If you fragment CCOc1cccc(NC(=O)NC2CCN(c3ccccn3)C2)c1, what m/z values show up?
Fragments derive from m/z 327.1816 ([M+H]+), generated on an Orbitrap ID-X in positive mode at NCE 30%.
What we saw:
138.0910	99
147.0913	260
164.1179	791
190.0972	999
